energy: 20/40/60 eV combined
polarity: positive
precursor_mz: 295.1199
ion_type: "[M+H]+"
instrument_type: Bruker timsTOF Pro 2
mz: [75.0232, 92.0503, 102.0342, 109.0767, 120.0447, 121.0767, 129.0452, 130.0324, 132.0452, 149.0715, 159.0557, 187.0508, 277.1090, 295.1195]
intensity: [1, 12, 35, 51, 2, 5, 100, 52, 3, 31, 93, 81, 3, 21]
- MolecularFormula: C16H14N4O2
- Which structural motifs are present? amide, benzene ring, pyridine
- Report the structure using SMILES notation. Cc1cccc(NC(=O)Cn2c(=O)cnc3ccccc32)n1
